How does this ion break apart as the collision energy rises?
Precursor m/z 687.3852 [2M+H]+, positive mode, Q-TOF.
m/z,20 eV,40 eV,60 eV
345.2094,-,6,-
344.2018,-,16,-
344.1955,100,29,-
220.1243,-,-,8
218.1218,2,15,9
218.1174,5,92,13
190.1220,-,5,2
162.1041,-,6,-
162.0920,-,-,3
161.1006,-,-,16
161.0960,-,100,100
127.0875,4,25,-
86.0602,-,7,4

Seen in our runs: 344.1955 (C19H26N3O3+) tops the low-energy scan, 161.0960 (C11H13O+) tops the high-energy scan.
{"fragments": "344.1955 C19H26N3O3+, 218.1174 C13H16NO2+, 161.0960 C11H13O+, 127.0875 C6H11N2O+", "formula": "C19H25N3O3", "smiles": "Cc1noc(C)c1N(C)C(=O)CNC(=O)c1ccc(C(C)(C)C)cc1", "name": "2-[(4-tert-butylphenyl)formamido]-N-(3,5-dimethyl-1,2-oxazol-4-yl)-N-methylacetamide"}
